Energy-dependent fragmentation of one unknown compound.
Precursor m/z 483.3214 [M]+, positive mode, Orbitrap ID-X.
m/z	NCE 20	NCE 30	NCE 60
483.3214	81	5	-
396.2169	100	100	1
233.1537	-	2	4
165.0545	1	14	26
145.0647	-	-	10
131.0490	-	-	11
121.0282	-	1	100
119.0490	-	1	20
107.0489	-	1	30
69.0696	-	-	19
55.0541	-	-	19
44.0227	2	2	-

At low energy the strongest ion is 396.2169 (C24H30NO4+), but at high energy 121.0282 (C7H5O2+) outgrows it.
Q: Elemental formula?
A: C29H43N2O4+
Q: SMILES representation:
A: CCCCCCCCOc1ccccc1C(=O)Nc1ccc(C(=O)OCC[N+](C)(CC)CC)cc1
Q: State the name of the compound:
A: Otilonium
